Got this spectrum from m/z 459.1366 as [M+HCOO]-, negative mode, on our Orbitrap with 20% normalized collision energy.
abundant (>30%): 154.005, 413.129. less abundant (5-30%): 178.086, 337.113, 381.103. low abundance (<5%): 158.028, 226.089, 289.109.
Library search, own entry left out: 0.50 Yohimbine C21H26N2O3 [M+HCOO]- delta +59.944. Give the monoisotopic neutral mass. 414.1380. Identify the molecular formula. C19H27ClN2O4S. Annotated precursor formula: C20H28ClN2O6S-. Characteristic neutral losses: CH2O2 (formic acid from the adduct) to 413.129. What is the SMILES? COC(=O)C(CCSC)NC(=O)C(CC(C)C)NC(=O)c1ccc(Cl)cc1.
